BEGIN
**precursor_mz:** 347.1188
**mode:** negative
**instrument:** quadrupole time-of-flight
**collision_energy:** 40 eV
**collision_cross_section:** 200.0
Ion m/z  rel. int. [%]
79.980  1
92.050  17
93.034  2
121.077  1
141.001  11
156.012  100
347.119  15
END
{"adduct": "[M-H]-", "neutral_mass": "348.1256", "formula": "C16H20N4O3S", "precursor_ion": "C16H19N4O3S-", "fragments": "156.012 C6H6NO2S-, 141.001 C6H5O2S-, 92.050 C6H6N-", "smiles": "CN1C(=O)CC(CNS(=O)(=O)c2ccccc2)C1c1nccn1C"}
